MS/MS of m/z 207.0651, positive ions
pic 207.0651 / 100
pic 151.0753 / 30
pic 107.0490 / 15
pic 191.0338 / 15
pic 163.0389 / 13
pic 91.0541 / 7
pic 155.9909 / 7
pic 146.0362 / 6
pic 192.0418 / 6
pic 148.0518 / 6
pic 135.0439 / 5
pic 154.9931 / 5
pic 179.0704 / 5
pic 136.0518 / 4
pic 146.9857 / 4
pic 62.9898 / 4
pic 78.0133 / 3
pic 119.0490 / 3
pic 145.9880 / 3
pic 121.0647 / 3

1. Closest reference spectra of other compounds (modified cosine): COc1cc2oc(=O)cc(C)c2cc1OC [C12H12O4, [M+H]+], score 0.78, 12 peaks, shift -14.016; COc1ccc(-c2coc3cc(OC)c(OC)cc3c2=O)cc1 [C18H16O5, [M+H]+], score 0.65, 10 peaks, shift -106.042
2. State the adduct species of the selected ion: [M+H]+
3. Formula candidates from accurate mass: C11H10O4 (-0.4 ppm), C9H12F2OS (+0.6 ppm), C6H11ClN4O2 (+3.7 ppm), C5H11N4O3P (+4.6 ppm)
4. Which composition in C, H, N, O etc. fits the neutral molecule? C11H10O4
5. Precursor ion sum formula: C11H11O4+
6. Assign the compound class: Phenylpropanoids and polyketides > Coumarins and derivatives
7. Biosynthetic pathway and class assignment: Shikimates and Phenylpropanoids; Coumarins; Simple coumarins
8. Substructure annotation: methoxy; benzene ring
9. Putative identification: Scoparone
10. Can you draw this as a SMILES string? COc1cc2ccc(=O)oc2cc1OC
11. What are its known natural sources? Artemisia capillaris, Artemisia scoparia, among others
12. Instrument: Orbitrap ID-X
13. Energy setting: NCE 20/45/60 merged
